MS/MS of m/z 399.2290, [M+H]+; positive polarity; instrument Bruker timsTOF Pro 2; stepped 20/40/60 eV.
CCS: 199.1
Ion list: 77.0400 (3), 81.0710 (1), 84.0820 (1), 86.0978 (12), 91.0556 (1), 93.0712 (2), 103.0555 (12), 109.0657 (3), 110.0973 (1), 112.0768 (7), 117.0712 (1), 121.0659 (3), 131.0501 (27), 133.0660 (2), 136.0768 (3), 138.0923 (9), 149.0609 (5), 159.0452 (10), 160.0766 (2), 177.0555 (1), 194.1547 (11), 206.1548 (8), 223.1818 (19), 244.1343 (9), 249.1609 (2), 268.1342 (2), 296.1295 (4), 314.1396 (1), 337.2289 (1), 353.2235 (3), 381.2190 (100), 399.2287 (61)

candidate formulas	C19H37F2O2PS (-0.7 ppm), C23H36ClFS (+1.7 ppm), C23H30N2O4 (+2.9 ppm), C18H30F4N2O3 (+6.2 ppm), C23H33ClF2O (+7.3 ppm); 65 CHNOPSFCl formulas within 10 ppm
formula	C23H30N2O4
precursor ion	C23H31N2O4+
fragments	381.2190 C23H29N2O3+, 223.1818 C13H23N2O+, 131.0501 C9H7O+, 103.0555 C8H7+, 86.0978 C5H12N+
neutral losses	H2O (water) to 381.2190
name	2-{3-oxo-3-[1-(piperidine-1-carbonyl)-6-azaspiro[2.5]octan-6-yl]propyl}benzoic acid
smiles	O=C(O)c1ccccc1CCC(=O)N1CCC2(CC1)CC2C(=O)N1CCCCC1
